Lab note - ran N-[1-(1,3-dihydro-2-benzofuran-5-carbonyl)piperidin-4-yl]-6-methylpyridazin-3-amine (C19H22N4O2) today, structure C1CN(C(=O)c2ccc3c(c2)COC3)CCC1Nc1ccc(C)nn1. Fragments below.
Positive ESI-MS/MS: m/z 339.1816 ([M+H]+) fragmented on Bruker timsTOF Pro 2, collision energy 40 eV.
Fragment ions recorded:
strong (>30%): 119.0497 [C8H7O+] 147.0448 [C9H7O2+]
medium (5-30%): 91.0546 [C7H7+] 110.0718 [C5H8N3+]
Ion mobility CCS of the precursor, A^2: 184.5
